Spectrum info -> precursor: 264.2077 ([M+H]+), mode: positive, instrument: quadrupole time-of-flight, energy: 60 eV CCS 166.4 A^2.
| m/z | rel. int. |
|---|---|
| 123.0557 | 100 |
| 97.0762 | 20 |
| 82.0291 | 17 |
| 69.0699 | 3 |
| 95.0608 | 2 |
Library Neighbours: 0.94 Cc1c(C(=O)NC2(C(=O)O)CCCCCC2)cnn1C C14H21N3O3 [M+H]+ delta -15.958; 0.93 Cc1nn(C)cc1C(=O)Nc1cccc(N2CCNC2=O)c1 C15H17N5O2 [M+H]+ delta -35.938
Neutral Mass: 263.1998
Formula: C15H25N3O
Fragments: 123.0557 C6H7N2O+; 97.0762 C5H9N2+; 82.0291 C4H4NO+
Groups: amide, pyrazole
Smiles: CCC(NC(=O)c1cnn(C)c1C)C1CCCCC1
